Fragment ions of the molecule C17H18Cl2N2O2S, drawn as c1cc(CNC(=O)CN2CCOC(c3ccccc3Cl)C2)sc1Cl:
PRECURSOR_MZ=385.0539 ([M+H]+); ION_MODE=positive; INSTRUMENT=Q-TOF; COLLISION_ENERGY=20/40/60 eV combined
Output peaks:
strong (>30%): 130.972 [C5H4ClS+]
medium (5-30%): 210.068 [C11H13ClNO+] 231.036 [C9H12ClN2OS+] 385.055 [C17H19Cl2N2O2S+]
weak (<5%): 130.066 [C9H8N+] 174.092 [C11H12NO+]
CCS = 192.3
